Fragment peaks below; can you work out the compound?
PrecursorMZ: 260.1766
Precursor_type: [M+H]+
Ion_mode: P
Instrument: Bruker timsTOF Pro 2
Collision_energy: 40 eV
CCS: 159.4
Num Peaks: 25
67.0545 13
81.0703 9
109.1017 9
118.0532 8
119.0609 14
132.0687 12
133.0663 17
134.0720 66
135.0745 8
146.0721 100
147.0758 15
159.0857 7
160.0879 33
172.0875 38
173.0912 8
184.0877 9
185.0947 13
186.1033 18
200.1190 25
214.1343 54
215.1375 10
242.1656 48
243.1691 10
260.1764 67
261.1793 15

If [M+H]+ is correct, the neutral compound is 260.1766 - 1.0073 = 259.1693 Da.
Formula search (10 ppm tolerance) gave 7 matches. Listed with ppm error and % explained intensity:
C15H21N3O +3.3 ppm, 82%
C10H21F4N3 +8.3 ppm, 21%
C8H18FN9 +9.3 ppm, 43%
m/z 242.1656 -> C15H20N3+ (from C15H21N3O); no match within C8H18FN9.
Fragment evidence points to C15H21N3O; deviation +3.3 ppm, 7 rings plus double bonds.
MS2 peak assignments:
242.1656 C15H20N3+, loss of water (H2O)
214.1343 C13H16N3+, loss of C2H6O
200.1190 C12H14N3+, loss of C3H8O
186.1033 C11H12N3+, loss of C4H10O
172.0875 C10H10N3+, loss of C5H12O
160.0879 C9H10N3+, loss of C6H12O
146.0721 C8H8N3+, loss of C7H14O
134.0720 C7H8N3+, loss of C8H14O
119.0609 C7H7N2+, loss of C8H15NO
The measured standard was [1-(1H-1,3-benzodiazol-2-yl)-3-ethylpiperidin-3-yl]methanol (C15H21N3O), SMILES c12ccccc1[nH]c(N1CCCC(CC)(CO)C1)n2.
Record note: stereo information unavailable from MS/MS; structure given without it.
